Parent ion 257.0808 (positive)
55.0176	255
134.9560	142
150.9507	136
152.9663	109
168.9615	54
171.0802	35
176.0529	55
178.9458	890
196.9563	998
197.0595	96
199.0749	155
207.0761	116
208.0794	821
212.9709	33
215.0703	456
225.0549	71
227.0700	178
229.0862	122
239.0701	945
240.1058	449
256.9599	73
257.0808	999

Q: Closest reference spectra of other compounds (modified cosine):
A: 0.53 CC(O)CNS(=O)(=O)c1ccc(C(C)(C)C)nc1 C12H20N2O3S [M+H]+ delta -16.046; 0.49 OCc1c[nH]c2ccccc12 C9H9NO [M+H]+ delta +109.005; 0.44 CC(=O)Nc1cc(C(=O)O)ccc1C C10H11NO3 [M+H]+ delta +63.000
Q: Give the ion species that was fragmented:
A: [M+H-H2O]+
Q: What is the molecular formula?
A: C15H14O5
Q: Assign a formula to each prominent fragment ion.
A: 239.0701 C15H11O3+, 229.0862 C14H13O3+, 227.0700 C14H11O3+, 225.0549 C14H9O3+, 215.0703 C13H11O3+, 199.0749 C13H11O2+, 197.0595 C13H9O2+, 55.0176 C3H3O+
Q: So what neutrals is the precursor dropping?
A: H2O (water) to 239.0701, CO (carbon monoxide) to 229.0862, CH2O (formaldehyde) to 227.0700, CH4O (methanol) to 225.0549
Q: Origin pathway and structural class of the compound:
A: Shikimates and Phenylpropanoids; Styrylpyrones
Q: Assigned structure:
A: COC1=CC(=O)OC(C=Cc2ccc3c(c2)OCO3)C1
Q: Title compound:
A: Methysticin
Q: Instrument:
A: Orbitrap ID-X
Q: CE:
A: 15% (normalized)
